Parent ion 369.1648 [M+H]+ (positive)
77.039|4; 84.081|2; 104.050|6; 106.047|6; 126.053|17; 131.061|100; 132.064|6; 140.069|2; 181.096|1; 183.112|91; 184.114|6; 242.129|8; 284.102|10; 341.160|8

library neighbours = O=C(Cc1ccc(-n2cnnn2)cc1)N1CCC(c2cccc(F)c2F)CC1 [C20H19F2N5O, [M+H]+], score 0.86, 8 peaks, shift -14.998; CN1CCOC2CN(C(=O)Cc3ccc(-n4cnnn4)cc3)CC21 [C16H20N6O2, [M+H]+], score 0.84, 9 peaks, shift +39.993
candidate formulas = C16H19F3N6O (+0.8 ppm), C17H27ClF2O4 (+2.5 ppm), C23H22F2O2 (-3.4 ppm), C13H25F5N2O2S (+5.0 ppm), C13H28N4O4S2 (+6.3 ppm); 82 CHNOPSFCl formulas within 10 ppm
formula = C16H19F3N6O
fragments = 183.112 C7H14F3N2+, 126.053 C4H7F3N+, 106.047 C4H6F2N+
smiles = CC1CN(C(=O)Cc2ccc(-n3cnnn3)cc2)CCN1CC(F)(F)F
instrument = Bruker timsTOF Pro 2
collision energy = 20/40/60 eV combined
ccs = 191.7
